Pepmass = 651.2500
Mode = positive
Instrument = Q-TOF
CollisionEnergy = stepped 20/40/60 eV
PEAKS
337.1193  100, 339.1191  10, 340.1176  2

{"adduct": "[2M+Na]+", "formula": "C14H22N2O4S", "fragments": "337.1193 C14H22N2NaO4S+"}
